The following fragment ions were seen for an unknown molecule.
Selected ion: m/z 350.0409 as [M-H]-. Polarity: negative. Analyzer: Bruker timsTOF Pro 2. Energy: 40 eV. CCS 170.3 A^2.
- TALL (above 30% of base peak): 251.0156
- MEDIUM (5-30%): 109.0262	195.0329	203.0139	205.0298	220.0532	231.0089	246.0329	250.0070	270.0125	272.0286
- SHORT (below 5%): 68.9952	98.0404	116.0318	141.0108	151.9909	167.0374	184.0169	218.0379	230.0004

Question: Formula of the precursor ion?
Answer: C14H12ClF3NO4-
Question: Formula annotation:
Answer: C14H13ClF3NO4
Question: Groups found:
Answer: carboxylic acid; amide; methoxy; benzene ring; pyrrolidine; trifluoromethyl; aryl chloride
Question: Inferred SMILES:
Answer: COc1cc(C(=O)N2CCC(C(=O)O)(C(F)(F)F)C2)ccc1Cl
